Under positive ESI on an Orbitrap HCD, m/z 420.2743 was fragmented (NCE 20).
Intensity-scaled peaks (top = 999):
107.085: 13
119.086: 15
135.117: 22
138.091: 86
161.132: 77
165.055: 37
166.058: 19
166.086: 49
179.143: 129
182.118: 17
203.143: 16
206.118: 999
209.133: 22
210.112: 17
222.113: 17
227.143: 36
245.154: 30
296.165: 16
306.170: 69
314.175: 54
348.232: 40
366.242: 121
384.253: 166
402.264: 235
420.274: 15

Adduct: [M+H]+. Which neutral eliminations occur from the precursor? H2O (water) to 402.264, H4O2 (two waters) to 384.253. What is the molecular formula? C24H37NO5. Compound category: Cytochalasans / Aspochalasins. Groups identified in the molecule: lactam, ketone, alcohol. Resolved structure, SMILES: CC1=CC2C=C(C)C(C)C3C(CC(C)C)NC(=O)C23C(=O)CC(O)C(O)C(O)CC1.
